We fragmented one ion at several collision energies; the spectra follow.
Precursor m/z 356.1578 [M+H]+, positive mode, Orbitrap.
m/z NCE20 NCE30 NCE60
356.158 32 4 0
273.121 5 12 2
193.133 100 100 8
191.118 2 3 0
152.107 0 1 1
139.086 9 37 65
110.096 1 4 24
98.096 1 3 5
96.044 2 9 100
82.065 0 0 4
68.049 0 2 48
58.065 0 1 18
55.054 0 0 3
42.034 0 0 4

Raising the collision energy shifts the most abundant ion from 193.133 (C11H17N2O+) to 96.044 (C5H6NO+).
{"fragments": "273.121 C13H16F3N2O+; 193.133 C11H17N2O+; 139.086 C7H11N2O+; 110.096 C7H12N+; 96.044 C5H6NO+; 68.049 C4H6N+; 58.065 C3H8N+", "formula": "C17H20F3N3O2", "smiles": "Cc1cc(CN2CCCC(COc3ncccc3C(F)(F)F)C2)on1"}
